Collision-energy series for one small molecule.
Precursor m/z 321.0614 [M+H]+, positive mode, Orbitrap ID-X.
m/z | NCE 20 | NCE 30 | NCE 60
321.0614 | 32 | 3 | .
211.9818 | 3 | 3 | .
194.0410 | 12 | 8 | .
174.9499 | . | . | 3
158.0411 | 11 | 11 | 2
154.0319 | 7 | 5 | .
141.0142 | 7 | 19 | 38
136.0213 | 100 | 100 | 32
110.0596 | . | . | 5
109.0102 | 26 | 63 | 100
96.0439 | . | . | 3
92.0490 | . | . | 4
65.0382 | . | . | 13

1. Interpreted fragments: 158.0411 C7H6F2NO+, 141.0142 C7H3F2O+
2. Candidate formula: C14H10F2N4OS
3. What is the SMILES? O=C(NCc1cn(-c2ccsc2)nn1)c1c(F)cccc1F
